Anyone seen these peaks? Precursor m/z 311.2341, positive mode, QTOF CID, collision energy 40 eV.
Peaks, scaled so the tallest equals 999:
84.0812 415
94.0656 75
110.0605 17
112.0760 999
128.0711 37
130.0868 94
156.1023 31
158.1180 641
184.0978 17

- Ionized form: [M+H]+
- Composition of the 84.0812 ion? C5H10N+
- Provide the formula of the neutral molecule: C17H30N2O3
- RDBE: 4
- Functional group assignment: ester; urea; piperidine
- Which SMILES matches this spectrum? CCOC(=O)C1CCN(C(=O)NC2CCCC(C)C2C)CC1
